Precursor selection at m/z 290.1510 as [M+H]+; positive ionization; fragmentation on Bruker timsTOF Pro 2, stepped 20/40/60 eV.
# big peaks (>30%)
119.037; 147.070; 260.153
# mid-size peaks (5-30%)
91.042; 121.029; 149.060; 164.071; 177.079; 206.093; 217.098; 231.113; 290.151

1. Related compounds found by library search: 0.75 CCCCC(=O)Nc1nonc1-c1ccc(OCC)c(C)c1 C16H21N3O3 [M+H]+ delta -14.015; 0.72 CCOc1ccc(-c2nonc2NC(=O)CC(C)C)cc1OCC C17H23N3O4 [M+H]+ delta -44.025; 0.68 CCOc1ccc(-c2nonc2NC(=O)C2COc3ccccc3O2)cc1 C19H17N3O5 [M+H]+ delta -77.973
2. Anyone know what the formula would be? C15H19N3O3
3. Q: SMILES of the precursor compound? CCOc1ccc(-c2nonc2NC(=O)CC(C)C)cc1
